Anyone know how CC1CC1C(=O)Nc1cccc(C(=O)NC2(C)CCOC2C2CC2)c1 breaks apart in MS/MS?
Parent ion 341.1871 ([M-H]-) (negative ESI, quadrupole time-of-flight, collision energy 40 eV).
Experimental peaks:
259.1455 100
341.1875 79
174.0922 73
92.0511 38
135.0568 15
217.0982 12
271.1453 7
98.0611 7
199.0878 5
285.1258 5
313.1565 5
118.0290 5
81.0353 5
173.0844 3
117.0443 3
189.1028 2
231.1117 2
Collision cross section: 193.3
